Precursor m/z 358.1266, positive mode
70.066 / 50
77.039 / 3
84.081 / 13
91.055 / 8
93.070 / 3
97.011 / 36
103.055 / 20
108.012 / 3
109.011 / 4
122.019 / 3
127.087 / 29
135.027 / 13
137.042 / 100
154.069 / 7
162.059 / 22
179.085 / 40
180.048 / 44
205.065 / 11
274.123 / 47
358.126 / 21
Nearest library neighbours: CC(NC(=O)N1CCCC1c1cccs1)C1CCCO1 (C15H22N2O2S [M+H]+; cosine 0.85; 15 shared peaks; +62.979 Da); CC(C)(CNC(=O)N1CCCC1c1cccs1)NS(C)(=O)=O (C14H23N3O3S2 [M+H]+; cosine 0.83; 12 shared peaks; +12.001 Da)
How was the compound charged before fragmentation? [M+H]+
Which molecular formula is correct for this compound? C15H23N3O3S2
Major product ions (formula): 274.123 C11H20N3O3S+; 180.048 C9H10NOS+; 137.042 C8H9S+; 97.011 C5H5S+; 70.066 C4H8N+
Any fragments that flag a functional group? 70.066 = pyrrolinium (proline/pyrrolidine immonium)
Putative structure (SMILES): CS(=O)(=O)N1CCCC1CNC(=O)N1CCCC1c1cccs1
Instrument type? Bruker timsTOF Pro 2
CE: stepped 20/40/60 eV
Collision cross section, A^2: 177.7
